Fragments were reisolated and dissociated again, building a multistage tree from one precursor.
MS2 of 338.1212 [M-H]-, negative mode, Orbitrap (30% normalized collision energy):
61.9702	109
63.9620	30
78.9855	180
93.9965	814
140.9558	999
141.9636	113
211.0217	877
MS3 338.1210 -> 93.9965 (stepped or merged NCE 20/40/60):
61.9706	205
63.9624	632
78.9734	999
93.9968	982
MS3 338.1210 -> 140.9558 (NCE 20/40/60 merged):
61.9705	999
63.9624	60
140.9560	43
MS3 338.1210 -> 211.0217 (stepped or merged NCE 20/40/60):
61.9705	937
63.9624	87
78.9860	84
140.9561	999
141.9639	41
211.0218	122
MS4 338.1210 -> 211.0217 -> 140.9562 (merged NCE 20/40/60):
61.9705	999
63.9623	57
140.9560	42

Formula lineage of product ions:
C12H24N3O4S2- -(C11H21N2O)-> CH3NO3S2-
C12H24N3O4S2- -(C7H13NO)-> C5H11N2O3S2- -(C4H8N)-> CH3NO3S2-
Q: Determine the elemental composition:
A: C12H25N3O4S2
Q: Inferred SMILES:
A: CCC(C)(C)CNC(=O)N1CCS(=O)(=NS(C)(=O)=O)CC1
